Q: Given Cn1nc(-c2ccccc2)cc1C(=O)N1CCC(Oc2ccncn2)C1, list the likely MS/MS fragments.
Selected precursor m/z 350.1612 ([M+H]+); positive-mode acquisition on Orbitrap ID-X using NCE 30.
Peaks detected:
mz,intensity
96.044,11
97.040,9
185.071,100
254.129,24
